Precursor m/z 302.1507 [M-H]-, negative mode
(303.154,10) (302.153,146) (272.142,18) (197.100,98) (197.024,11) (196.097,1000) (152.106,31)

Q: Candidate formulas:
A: C13H25ClF3NO (+1.0 ppm), C16H21N3O3 (-1.0 ppm), C10H22N7O2P (+2.4 ppm), C10H23F2N3O5 (-8.6 ppm); 21 CHNOPSFCl formulas within 10 ppm
Q: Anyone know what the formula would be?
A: C16H21N3O3
Q: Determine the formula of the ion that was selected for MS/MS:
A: C16H20N3O3-
Q: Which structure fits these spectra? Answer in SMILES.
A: O=C(Nc1cnccc1CO)C1CCCN(C(=O)C2CC2)C1
Q: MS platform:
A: Bruker timsTOF Pro 2
Q: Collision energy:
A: 20 eV
Q: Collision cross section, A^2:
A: 194.4
